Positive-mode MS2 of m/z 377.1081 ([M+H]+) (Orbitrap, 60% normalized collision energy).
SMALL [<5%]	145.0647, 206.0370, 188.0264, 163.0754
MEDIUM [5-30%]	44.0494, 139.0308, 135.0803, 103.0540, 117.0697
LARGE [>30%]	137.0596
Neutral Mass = 376.1012
Precursor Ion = C19H22ClN2O2S+
Fragments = 139.0308 C8H8Cl+; 137.0596 C8H9O2+; 44.0494 C2H6N+
Formula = C19H21ClN2O2S
Groups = phenol; benzene ring; aryl chloride
Smiles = Oc1cc2c(cc1O)CN(C(=S)NCCc1ccc(Cl)cc1)CCC2
Name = TO0A0464
